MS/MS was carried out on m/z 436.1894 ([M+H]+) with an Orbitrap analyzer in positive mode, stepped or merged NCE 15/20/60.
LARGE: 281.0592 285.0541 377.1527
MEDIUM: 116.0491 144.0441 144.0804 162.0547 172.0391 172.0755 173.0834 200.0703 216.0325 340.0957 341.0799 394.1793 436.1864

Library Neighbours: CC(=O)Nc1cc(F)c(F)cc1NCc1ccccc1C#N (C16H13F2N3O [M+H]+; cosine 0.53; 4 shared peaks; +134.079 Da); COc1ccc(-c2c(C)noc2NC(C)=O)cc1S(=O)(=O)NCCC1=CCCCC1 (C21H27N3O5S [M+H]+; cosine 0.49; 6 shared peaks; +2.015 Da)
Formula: C21H29N3O5S
Fragments: 394.1793 C19H28N3O4S+, 377.1527 C19H25N2O4S+, 340.0957 C14H18N3O5S+, 281.0592 C12H13N2O4S+, 172.0755 C11H10NO+
Smiles: CCc1noc(NC(C)=O)c1-c1ccc(OC)c(S(=O)(=O)NC2CCCCCC2)c1
Name: N-{4-[3-(CYCLOHEPTYLSULFAMOYL)-4-METHOXYPHENYL]-3-ETHYL-1,2-OXAZOL-5-YL}ACETAMIDE
